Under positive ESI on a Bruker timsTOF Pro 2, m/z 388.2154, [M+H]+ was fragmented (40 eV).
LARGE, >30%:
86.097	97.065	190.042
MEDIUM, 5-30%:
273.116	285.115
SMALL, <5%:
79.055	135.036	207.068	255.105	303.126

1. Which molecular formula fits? C20H26FN5O2
2. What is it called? 2-(4-fluorophenyl)-N-{[4-(piperidin-1-yl)oxan-4-yl]methyl}-2H-1,2,3-triazole-4-carboxamide
3. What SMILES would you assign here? c1cc(-n2ncc(C(=O)NCC3(N4CCCCC4)CCOCC3)n2)ccc1F
